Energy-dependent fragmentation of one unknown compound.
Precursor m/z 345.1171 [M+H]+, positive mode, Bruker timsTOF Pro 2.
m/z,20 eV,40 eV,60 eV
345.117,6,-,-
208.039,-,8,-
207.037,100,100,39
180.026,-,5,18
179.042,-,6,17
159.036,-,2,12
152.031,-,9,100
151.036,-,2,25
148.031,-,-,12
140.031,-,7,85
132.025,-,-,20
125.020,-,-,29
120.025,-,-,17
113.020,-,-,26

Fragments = 207.037 C10H5F2N2O+, 179.042 C9H5F2N2+, 113.020 C6H3F2+
Formula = C17H14F2N4O2
Smiles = N(C)(C(=O)c1cnn(-c2ccc(F)cc2F)c1)c1cccnc1OC
